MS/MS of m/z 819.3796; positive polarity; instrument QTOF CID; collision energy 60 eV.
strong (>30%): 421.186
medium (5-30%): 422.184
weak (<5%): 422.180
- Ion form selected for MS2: [2M+Na]+
- Assigned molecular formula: C21H26N4O4
